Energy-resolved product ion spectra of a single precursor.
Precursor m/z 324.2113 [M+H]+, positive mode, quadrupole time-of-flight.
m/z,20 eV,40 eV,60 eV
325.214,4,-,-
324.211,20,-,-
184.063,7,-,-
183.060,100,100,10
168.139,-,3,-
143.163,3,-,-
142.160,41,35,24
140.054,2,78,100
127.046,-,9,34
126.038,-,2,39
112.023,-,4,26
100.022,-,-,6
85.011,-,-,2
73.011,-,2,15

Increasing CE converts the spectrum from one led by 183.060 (C8H11N2OS+) to one led by 140.054 (C7H10NS+).
Fragments: 183.060 C8H11N2OS+, 142.160 C9H20N+, 140.054 C7H10NS+, 127.046 C6H9NS+, 126.038 C6H8NS+, 112.023 C5H6NS+
Formula: C17H29N3OS
Name: 4-tert-butyl-N-[2-(5-methyl-1,3-thiazol-2-yl)propyl]piperidine-1-carboxamide
Smiles: Cc1cnc(C(C)CNC(=O)N2CCC(C(C)(C)C)CC2)s1
